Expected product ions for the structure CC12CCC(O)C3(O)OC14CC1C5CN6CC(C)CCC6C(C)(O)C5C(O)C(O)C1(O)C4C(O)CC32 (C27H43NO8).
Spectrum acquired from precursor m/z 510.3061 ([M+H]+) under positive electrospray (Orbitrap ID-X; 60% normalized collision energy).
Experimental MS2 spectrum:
strong (>30%): 492.2957 [C27H42NO7+]
medium (5-30%): 438.2643 [C27H36NO4+] 456.2746 [C27H38NO5+] 474.2850 [C27H40NO6+]
weak (<5%): 112.1117 [C7H14N+] 154.1224 [C9H16NO+]
